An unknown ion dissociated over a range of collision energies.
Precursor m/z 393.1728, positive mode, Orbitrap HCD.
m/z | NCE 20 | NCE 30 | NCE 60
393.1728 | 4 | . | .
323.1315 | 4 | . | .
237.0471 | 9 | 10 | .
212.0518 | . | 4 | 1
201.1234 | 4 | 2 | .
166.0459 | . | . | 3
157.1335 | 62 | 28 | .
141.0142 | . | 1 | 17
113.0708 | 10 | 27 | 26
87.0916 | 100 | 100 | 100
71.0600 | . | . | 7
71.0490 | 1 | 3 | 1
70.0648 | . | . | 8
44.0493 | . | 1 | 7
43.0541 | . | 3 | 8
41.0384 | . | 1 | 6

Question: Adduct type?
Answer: [M+H]+
Question: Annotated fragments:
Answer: 157.1335 C8H17N2O+, 113.0708 C5H9N2O+, 87.0916 C4H11N2+
Question: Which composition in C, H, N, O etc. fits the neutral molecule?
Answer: C19H22F2N4O3
Question: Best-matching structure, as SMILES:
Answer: CC(C)C(=O)N1CCN(C(=O)NCc2cc(-c3ccc(F)cc3F)on2)CC1
